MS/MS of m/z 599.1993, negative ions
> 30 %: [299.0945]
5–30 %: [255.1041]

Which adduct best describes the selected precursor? [2M-H]-
Anyone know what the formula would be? C15H13FN4O2
Instrument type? Bruker timsTOF Pro 2
Energy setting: 20 eV
Collision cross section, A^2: 245.7
